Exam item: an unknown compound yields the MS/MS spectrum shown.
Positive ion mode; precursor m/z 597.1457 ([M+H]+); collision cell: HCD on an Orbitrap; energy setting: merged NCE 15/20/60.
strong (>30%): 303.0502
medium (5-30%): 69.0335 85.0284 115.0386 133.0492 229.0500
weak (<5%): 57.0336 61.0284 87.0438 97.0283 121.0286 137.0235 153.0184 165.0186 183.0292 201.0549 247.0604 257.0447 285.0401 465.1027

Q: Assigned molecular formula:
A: C26H28O16
Q: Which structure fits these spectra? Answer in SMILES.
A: O=c1c(OC2OC(CO)C(O)C(O)C2OC2OCC(O)(CO)C2O)c(-c2ccc(O)c(O)c2)oc2cc(O)cc(O)c12
Q: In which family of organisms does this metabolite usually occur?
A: Asteraceae
